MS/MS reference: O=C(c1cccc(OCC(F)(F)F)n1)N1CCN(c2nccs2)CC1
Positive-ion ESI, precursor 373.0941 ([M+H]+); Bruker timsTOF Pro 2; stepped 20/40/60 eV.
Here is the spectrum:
- 93.022 : 42
- 176.033 : 93 (C7H5F3NO+)
- 194.043 : 10
- 203.043 : 6 (C8H6F3N2O+)
- 204.027 : 9
- 247.070 : 14
- 373.095 : 100 (C15H16F3N4O2S+)
